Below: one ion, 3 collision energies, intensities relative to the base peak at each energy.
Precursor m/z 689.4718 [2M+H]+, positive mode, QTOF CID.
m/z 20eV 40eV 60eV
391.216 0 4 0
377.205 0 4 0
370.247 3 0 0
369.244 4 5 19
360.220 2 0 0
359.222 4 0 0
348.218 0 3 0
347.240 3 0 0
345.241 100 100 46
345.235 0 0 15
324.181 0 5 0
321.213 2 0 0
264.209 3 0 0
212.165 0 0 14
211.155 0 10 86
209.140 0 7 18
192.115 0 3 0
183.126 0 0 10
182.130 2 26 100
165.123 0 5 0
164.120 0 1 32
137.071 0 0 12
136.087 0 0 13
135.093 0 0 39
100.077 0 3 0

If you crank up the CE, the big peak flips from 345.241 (C18H29N6O+) to 182.130 (C9H16N3O+).
Q: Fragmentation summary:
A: 345.241 C18H29N6O+, 211.155 C10H19N4O+, 209.140 C10H17N4O+, 182.130 C9H16N3O+, 164.120 C9H14N3+, 137.071 C7H9N2O+, 136.087 C7H10N3+, 135.093 C8H11N2+
Q: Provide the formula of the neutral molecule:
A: C18H28N6O
Q: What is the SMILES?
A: O1CCN(C)C(c2cncn2C)C1CNC(C)c1cnc(C)nc1C
